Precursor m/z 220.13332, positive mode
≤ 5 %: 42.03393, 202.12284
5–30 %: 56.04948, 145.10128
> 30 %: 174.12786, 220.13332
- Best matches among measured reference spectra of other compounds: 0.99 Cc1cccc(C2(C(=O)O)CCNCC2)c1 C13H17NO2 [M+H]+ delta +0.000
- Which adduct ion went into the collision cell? [M+H]+
- Possible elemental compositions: C13H17NO2 (+0.5 ppm), C6H17N7S (-2.6 ppm), C8H18ClN5 (+4.4 ppm), C10H18FNO3 (-4.7 ppm)
- What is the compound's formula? C13H17NO2
- Major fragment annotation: 174.12786 C12H16N+; 145.10128 C11H13+; 56.04948 C3H6N+
- Can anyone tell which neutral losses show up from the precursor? CH2O2 (formic acid (or H2O + CO)) to 174.12786
- Any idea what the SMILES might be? OC(=O)C1(c2ccc(C)cc2)CCNCC1
- Name: 4-(4-methylphenyl)piperidine-4-carboxylic acid
- Instrument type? Orbitrap ID-X
- Energy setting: NCE 20
